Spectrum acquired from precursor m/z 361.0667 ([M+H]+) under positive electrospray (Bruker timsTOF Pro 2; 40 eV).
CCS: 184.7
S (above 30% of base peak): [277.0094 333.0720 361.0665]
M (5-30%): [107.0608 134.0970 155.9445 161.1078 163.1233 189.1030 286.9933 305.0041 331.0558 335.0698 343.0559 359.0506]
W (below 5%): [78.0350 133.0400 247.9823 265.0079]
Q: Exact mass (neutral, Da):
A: 360.0586
Q: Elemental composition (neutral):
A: C16H17BrN4O
Q: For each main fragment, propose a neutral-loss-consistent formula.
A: 333.0720 C15H18BrN4+; 305.0041 C12H10BrN4O+; 277.0094 C11H10BrN4+
Q: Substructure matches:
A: amide; pyridine; pyrrolidine; aryl bromide
Q: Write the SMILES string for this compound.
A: CC1CCN(c2cc(C(=O)Nc3ccc(Br)cn3)ccn2)C1
